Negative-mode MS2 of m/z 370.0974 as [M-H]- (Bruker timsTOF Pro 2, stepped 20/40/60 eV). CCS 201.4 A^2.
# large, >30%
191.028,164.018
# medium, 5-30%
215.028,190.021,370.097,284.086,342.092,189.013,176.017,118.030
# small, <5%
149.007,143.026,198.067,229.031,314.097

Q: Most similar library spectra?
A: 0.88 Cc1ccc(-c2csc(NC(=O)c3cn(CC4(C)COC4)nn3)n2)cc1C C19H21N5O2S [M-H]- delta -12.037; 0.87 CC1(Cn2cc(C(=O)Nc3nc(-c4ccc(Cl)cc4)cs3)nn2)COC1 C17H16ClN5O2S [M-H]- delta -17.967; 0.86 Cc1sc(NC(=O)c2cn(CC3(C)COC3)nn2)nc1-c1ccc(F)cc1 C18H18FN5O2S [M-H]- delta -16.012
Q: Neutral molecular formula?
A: C17H17N5O3S
Q: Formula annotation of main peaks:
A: 191.028 C9H7N2OS-, 190.021 C7H4N5S-, 189.013 C9H5N2OS-, 176.017 C9H6NOS-
Q: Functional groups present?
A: amide; phenol; benzene ring; thiazole
Q: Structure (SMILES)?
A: CC1(Cn2cc(C(=O)Nc3nc(-c4cccc(O)c4)cs3)nn2)COC1
